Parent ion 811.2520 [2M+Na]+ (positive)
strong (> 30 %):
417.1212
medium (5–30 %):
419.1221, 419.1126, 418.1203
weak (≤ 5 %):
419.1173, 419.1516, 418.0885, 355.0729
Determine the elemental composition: C20H19ClN6O
Which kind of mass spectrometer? Bruker timsTOF Pro 2
Collision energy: 40 eV
CCS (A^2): 263.6
